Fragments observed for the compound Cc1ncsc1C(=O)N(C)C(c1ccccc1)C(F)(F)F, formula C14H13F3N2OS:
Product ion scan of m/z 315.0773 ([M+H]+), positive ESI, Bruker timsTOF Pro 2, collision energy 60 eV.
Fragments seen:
70.9952 14
72.0030 16
83.0293 3
98.0062 2 C4H4NS+
99.0143 43
101.0100 2
109.0455 100
126.0016 4 C5H4NOS+
139.0364 3
159.0425 14 C8H6F3+
